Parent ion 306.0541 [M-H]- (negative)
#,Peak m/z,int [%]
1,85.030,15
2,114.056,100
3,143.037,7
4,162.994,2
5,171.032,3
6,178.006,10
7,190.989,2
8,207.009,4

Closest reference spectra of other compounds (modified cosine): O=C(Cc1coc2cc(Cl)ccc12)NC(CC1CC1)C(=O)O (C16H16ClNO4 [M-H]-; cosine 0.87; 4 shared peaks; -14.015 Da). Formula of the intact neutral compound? C15H14ClNO4. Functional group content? carboxylic acid; amide; benzene ring; furan; aryl chloride. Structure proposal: CC1(C(=O)O)CN(C(=O)Cc2coc3cc(Cl)ccc23)C1. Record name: 1-[2-(6-chloro-1-benzofuran-3-yl)acetyl]-3-methylazetidine-3-carboxylic acid. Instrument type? Bruker timsTOF Pro 2. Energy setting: 40 eV. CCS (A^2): 175.5.
